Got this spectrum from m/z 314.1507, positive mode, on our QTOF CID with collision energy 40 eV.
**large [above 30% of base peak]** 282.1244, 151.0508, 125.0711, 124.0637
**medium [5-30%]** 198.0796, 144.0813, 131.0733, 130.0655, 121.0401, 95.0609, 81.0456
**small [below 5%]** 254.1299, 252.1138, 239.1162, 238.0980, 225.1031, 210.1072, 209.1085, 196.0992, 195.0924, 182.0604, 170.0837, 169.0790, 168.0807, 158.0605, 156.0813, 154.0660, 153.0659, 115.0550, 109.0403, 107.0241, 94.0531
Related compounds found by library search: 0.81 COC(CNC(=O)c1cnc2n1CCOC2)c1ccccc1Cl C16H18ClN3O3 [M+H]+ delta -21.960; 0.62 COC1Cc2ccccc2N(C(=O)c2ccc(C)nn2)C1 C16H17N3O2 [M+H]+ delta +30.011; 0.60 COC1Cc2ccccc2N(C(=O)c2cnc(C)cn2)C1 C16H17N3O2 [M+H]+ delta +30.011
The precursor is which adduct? [M+H]+
Which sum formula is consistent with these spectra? C17H19N3O3
Which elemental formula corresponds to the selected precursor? C17H20N3O3+
Can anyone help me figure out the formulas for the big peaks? 282.1244 C16H16N3O2+; 151.0508 C7H7N2O2+; 124.0637 C6H8N2O+
Report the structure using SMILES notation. COC1c2ccccc2CC1NC(=O)c1cnc2n1CCOC2
